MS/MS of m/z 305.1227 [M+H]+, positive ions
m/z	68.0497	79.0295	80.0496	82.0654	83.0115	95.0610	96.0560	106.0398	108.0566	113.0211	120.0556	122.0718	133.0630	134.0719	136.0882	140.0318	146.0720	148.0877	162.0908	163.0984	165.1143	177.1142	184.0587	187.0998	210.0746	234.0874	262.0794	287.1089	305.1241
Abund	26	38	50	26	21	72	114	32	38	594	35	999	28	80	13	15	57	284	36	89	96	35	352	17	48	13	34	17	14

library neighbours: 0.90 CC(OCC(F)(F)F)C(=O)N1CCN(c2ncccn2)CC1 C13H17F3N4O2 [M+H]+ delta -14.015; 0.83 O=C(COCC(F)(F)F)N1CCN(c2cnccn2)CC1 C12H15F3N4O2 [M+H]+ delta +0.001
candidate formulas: C12H15F3N4O2 (+2.3 ppm), C12H18F2N4OS (-5.0 ppm), C7H16ClF3N8 (+5.2 ppm), C8H22Cl2N6O2 (-8.9 ppm); 41 CHNOPSFCl formulas within 10 ppm
formula: C12H15F3N4O2
fragments: 210.0746 C8H11F3NO2+; 184.0587 C6H9F3NO2+; 122.0718 C6H8N3+; 120.0556 C6H6N3+; 113.0211 C3H4F3O+; 96.0560 C4H6N3+; 80.0496 C5H6N+; 79.0295 C4H3N2+
smiles: O=C(COCC(F)(F)F)N1CCN(c2ncccn2)CC1
instrument: Bruker timsTOF Pro 2
collision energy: 40 eV
ccs: 159.3
